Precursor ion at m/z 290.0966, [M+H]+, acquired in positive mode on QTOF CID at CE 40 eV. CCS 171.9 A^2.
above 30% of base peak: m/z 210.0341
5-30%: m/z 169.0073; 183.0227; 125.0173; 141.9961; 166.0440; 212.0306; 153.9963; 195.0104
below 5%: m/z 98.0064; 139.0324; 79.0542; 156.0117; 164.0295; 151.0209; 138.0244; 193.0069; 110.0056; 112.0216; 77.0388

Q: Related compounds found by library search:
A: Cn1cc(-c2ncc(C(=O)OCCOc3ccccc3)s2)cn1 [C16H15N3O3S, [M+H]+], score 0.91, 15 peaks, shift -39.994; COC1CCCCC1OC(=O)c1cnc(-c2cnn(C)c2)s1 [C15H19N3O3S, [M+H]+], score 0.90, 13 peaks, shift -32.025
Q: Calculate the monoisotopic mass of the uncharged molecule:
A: 289.0885
Q: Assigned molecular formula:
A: C14H15N3O2S
Q: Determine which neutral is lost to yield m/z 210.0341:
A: C6H8
Q: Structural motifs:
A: ester; pyrazole; thiazole
Q: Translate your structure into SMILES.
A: Cn1cc(-c2ncc(C(=O)OC3(C4CC4)CC3)s2)cn1
